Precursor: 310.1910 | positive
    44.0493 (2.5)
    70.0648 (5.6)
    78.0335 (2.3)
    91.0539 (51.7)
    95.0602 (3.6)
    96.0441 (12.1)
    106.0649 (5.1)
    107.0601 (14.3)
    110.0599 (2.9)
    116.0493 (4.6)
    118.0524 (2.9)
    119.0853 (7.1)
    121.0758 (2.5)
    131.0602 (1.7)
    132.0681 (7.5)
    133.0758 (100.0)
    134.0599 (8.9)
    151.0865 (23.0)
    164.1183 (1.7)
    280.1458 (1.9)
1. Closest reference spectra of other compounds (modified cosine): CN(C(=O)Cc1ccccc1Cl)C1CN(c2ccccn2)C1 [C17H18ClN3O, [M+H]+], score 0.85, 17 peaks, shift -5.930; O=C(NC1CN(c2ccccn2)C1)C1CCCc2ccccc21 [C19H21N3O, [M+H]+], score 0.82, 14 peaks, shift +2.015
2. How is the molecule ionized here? [M+H]+
3. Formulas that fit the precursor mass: C11H27N5O3S (+0.8 ppm), C19H23N3O (-1.3 ppm), C11H25ClFN7 (-2.2 ppm), C14H23F4N3 (+3.0 ppm); 7 CHNOPSFCl formulas within 5 ppm
4. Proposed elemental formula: C19H23N3O
5. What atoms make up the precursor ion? C19H24N3O+
6. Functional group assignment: amide, benzene ring, pyridine
7. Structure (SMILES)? CCC(C(=O)N(C)C1CN(c2ccccn2)C1)c1ccccc1
8. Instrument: Orbitrap ID-X
9. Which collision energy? NCE 60
